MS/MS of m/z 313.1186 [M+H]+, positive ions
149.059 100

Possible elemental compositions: C17H16N2O4 (+1.0 ppm), C14H17FN2O5 (-2.6 ppm), C18H12N6 (-3.3 ppm); 23 CHNOPSFCl formulas within 5 ppm. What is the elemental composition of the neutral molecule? C17H16N2O4. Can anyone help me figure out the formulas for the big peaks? 149.059 C9H9O2+. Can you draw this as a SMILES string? COc1c(C)cccc1C(=O)Nc1ccc2c(c1)NC(=O)CO2. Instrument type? Orbitrap ID-X. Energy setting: 30% (normalized).
